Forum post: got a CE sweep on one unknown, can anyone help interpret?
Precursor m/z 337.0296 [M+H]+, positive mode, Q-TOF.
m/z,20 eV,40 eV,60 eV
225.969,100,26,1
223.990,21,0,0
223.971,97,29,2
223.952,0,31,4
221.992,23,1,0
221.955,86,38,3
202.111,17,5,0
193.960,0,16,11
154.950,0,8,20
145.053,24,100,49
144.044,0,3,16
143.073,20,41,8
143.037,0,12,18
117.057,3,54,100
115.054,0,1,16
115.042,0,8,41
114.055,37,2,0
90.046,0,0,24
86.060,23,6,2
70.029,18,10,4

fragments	154.950 C6H4Br+, 145.053 C7H5N4+, 143.037 C7H3N4+, 114.055 C5H8NO2+, 86.060 C4H8NO+, 70.029 C3H4NO+
formula	C13H13BrN4O2
smiles	O=C(c1cn(-c2cccc(Br)c2)nn1)N1CCOCC1
